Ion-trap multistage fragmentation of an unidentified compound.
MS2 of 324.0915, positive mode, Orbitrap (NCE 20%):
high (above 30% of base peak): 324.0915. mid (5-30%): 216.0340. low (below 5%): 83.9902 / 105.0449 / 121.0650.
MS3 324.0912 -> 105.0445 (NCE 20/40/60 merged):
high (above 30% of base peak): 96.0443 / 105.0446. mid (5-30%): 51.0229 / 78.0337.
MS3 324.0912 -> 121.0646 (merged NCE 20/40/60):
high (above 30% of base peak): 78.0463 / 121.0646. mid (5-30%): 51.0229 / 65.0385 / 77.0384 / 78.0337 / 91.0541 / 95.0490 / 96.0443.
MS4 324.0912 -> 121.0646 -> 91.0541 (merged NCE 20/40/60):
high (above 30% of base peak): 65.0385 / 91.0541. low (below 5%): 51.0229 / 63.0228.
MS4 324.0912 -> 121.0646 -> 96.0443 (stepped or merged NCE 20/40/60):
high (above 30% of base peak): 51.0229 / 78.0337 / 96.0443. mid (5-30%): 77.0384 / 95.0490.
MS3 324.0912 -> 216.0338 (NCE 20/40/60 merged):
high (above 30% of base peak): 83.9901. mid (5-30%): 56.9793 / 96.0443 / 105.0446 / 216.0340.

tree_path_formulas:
C16H14N5OS+ -(C8H5N5S)-> C8H9O+ -(CH2O)-> C7H7+
C16H14N5OS+ -(C7H8O)-> C9H6N5S+
Adduct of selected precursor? [M+H]+. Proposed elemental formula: C16H13N5OS. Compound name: 3-(4-methoxybenzyl)-6-(pyridin-2-yl)[1,2,4]triazolo[3,4-b][1,3,4]thiadiazole. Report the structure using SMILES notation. c1cccnc1-c1nn2c(Cc3ccc(OC)cc3)nnc2s1.
